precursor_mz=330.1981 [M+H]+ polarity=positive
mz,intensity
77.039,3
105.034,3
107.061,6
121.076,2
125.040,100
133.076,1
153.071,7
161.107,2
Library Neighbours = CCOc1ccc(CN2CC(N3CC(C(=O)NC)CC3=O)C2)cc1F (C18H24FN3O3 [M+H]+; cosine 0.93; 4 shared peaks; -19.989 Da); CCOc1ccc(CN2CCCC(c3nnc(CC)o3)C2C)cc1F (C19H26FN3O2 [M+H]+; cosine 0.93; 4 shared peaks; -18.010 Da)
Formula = C19H24FN3O
Fragments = 153.071 C9H10FO+; 125.040 C7H6FO+; 107.061 C6H7N2+; 105.034 C7H5O+
Diagnostic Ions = 77.039 = phenyl
Smiles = CCOc1ccc(CNC2CCN(c3ccccn3)CC2)cc1F
Name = N-[(4-ethoxy-3-fluorophenyl)methyl]-1-(pyridin-2-yl)piperidin-4-amine
Instrument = Bruker timsTOF Pro 2
Collision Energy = 40 eV
Ccs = 178.8
